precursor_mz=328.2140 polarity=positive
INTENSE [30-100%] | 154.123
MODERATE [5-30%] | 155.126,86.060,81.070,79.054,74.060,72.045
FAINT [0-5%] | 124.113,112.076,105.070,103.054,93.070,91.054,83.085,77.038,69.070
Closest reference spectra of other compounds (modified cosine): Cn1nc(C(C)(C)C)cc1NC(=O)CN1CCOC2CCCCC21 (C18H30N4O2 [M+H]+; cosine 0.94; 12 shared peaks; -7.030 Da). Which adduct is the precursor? [M+H]+. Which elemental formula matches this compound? C18H25N5O. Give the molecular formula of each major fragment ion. 154.123 C9H16NO+; 86.060 C4H8NO+; 81.070 C6H9+. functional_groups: tertiary amine; benzene ring; morpholine. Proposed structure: Cc1cccc(C)c1-n1nnnc1CN1CCOC2CCCCC21. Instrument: Bruker timsTOF Pro 2. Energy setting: 60 eV. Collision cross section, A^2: 180.0.
